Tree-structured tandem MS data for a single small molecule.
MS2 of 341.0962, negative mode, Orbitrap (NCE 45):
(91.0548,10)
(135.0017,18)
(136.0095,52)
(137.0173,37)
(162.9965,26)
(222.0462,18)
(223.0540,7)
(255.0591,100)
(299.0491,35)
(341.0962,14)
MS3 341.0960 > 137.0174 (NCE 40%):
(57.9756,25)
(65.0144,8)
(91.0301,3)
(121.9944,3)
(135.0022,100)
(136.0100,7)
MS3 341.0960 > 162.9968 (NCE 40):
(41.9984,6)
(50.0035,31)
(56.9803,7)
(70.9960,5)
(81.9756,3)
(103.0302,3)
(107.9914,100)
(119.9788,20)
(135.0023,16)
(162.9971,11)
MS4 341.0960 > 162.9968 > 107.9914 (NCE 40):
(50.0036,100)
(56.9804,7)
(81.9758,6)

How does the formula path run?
C18H17N2O3S- -(C12H12O3)-> C6H5N2S-
C18H17N2O3S- -(C11H14O2)-> C7H3N2OS- -(C2HNO)-> C5H2NS-
1. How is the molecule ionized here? [M-H]-
2. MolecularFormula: C18H18N2O3S
3. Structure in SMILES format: Cc1c(C(=O)OC(C)C)sc(NC(=O)Cc2ccccc2)c1C#N
